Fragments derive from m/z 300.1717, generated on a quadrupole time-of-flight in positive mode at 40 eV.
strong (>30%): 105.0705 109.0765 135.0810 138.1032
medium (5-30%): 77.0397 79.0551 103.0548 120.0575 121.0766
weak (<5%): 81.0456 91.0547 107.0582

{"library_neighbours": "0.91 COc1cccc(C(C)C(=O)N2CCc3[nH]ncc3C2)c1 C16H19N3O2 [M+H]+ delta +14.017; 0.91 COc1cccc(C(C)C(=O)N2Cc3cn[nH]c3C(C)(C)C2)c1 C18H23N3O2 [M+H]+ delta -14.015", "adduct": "[M+H]+", "formula": "C17H21N3O2", "fragments": "138.1032 C7H12N3+, 135.0810 C9H11O+, 121.0766 C7H9N2+, 109.0765 C6H9N2+, 105.0705 C8H9+", "groups": "amide, methoxy, benzene ring, pyrrolidine, pyrazole", "smiles": "c1ccc(OC)cc1C(C)C(=O)N1CCC(c2ccn[nH]2)C1", "name": "2-(3-methoxyphenyl)-1-[3-(1H-pyrazol-5-yl)pyrrolidin-1-yl]propan-1-one"}
